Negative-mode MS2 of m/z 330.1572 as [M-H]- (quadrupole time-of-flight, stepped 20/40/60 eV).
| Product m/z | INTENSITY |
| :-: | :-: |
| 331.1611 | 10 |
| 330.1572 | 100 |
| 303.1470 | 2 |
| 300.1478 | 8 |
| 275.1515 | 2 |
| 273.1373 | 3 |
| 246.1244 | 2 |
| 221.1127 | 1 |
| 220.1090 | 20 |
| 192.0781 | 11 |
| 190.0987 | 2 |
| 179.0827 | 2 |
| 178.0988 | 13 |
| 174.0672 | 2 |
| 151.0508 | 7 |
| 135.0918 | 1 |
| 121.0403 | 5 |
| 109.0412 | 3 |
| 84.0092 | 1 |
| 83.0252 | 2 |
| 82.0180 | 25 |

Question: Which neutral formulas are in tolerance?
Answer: C16H21N5O3 (+0.1 ppm), C10H22N9O2P (+3.2 ppm), C11H21F4N5O2 (+4.0 ppm), C12H27ClFN3O4 (-8.9 ppm); 35 CHNOPSFCl formulas within 10 ppm
Question: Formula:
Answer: C16H21N5O3
Question: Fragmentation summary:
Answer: 300.1478 C15H18N5O2-, 220.1090 C11H14N3O2-, 192.0781 C9H10N3O2-, 178.0988 C9H12N3O-, 151.0508 C7H7N2O2-, 121.0403 C6H5N2O-
Question: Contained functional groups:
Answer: amide; pyrazole
Question: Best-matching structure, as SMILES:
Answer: CCn1cc(C(=O)NC2COCC2Oc2cn[nH]c2)c(C2CC2)n1
